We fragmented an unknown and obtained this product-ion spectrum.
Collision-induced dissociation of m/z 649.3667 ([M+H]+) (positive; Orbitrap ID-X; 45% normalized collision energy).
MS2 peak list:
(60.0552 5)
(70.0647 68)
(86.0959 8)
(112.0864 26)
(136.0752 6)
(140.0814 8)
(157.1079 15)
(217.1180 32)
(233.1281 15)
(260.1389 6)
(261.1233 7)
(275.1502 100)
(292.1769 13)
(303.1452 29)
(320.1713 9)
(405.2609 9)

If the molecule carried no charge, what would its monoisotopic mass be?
648.3595
What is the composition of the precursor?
C30H49N8O8+
Composition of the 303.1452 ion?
C15H19N4O3+
Precursor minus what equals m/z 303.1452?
C15H30N4O5
Neutral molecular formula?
C30H48N8O8
Canonical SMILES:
CC(C)CC(NC(=O)C(Cc1ccc(O)cc1)NC(=O)C(N)CCCN=C(N)N)C(=O)N1CCCC1C(=O)NC(C(=O)O)C(C)O
Compound:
proctolin
